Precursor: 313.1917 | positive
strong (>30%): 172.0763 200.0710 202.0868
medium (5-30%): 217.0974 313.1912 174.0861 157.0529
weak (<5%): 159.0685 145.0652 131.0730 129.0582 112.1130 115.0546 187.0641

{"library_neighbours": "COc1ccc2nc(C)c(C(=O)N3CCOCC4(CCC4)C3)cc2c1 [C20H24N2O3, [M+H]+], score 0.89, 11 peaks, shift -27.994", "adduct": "[M+H]+", "neutral_mass": "312.1838", "formula": "C19H24N2O2", "groups": "amide; methoxy; benzene ring; pyridine", "name": "6-methoxy-2-methyl-N-(4-methylcyclohexyl)quinoline-3-carboxamide", "smiles": "COc1ccc2nc(C)c(C(=O)NC3CCC(C)CC3)cc2c1", "instrument": "Bruker timsTOF Pro 2", "collision_energy": "40 eV", "ccs": "183.9"}
